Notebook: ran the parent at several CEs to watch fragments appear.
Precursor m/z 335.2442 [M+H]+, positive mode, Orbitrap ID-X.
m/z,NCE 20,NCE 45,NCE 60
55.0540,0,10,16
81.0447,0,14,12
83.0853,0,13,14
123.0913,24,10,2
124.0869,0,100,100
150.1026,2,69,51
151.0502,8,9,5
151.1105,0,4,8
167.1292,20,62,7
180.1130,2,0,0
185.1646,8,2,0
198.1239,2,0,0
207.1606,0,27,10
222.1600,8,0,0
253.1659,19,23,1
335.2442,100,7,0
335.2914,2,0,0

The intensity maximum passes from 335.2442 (C18H31N4O2+) at low energy to 124.0869 (C6H10N3+) at high energy.
{"fragments": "253.1659 C12H21N4O2+; 207.1606 C11H19N4+; 167.1292 C8H15N4+; 150.1026 C8H12N3+; 124.0869 C6H10N3+; 83.0853 C6H11+; 55.0540 C4H7+", "formula": "C18H30N4O2", "smiles": "CCC(OC1CCCCC1)C(=O)NC(C)c1nnc2n1CCCC2"}
